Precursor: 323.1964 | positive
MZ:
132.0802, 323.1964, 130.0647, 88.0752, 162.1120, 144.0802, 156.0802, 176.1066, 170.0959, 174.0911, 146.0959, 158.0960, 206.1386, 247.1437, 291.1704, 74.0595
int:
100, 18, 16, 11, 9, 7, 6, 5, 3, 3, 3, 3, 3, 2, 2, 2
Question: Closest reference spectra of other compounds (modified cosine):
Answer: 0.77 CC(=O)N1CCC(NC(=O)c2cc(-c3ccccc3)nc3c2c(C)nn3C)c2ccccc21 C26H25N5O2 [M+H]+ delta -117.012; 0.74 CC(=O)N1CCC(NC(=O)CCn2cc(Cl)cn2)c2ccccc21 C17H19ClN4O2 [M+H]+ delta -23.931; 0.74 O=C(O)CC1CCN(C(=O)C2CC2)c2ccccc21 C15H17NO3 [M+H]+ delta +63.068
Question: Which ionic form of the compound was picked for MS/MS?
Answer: [M+H]+
Question: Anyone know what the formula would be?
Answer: C17H26N2O4
Question: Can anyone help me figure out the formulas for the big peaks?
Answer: 132.0802 C9H10N+; 130.0647 C9H8N+; 88.0752 C4H10NO+
Question: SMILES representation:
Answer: COCC(O)CN(CCO)CC(O)Cn1ccc2ccccc21
Question: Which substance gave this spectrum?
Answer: 1-[(2-HYDROXY-3-METHOXYPROPYL)(2-HYDROXYETHYL)AMINO]-3-(1H-INDOL-1-YL)PROPAN-2-OL
Question: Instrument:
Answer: Orbitrap ID-X
Question: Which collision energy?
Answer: 30% (normalized)
